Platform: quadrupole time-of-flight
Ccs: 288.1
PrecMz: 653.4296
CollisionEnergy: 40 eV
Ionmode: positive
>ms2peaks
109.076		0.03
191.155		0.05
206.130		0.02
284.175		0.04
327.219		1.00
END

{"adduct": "[2M+H]+", "formula": "C19H26N4O", "fragments": "327.219 C19H27N4O+, 284.175 C17H22N3O+, 191.155 C12H19N2+", "groups": "amide, aniline nitrogen, benzene ring, piperazine, pyrazole", "smiles": "Cc1cccc(N2CCN(C(=O)Cc3c(C)n[nH]c3C)CC2)c1C"}
